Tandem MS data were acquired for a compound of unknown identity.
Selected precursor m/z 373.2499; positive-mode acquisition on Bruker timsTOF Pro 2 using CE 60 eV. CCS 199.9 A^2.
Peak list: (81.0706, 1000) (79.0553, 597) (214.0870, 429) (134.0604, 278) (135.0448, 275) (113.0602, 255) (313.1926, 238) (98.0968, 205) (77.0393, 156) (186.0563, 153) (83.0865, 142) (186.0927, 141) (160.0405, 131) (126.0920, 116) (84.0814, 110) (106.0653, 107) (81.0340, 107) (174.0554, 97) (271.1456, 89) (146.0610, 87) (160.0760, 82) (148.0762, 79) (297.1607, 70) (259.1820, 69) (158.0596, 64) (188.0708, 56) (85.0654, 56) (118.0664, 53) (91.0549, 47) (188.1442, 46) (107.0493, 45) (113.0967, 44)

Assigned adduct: [M+H]+. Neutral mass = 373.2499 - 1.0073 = 372.2426 Da.
Note: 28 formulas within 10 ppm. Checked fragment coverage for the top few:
C15H32N8OS +1.7 ppm, 88%
C22H32N2O3 +3.6 ppm, 99%
C17H33ClN6O +5.9 ppm, 77%
C16H33N6O2P +6.3 ppm, 75%
C15H29FN8O2 +7.7 ppm, 80%
In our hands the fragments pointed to C22H32N2O3: +3.6 ppm, RDBE 8.
Fragment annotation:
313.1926 C19H25N2O2+, loss of C3H8O
214.0870 C13H12NO2+, loss of C9H21NO
134.0604 C8H8NO+, loss of C14H25NO2
113.0602 C6H9O2+, loss of C16H24N2O
98.0968 C6H12N+, loss of C16H21NO3
81.0706 C6H9+, loss of C16H24N2O3
79.0553 C6H7+, loss of C16H26N2O3
Fragment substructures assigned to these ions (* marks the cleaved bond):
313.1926 *C1(C(=O)Nc2ccc(C(=O)N3CCCC(C)C3)cc2C)CCC1
214.0870 *C(=O)c1ccc(NC(=O)C2(*)CCC2)c(C)c1
98.0968 *N1CCCC(C)C1
81.0706 *CCC1(*)CCC1
Result: 1-(2-methoxyethyl)-N-[2-methyl-4-(3-methylpiperidine-1-carbonyl)phenyl]cyclobutane-1-carboxamide | C22H32N2O3 | COCCC1(C(=O)Nc2ccc(C(=O)N3CCCC(C)C3)cc2C)CCC1
Alternative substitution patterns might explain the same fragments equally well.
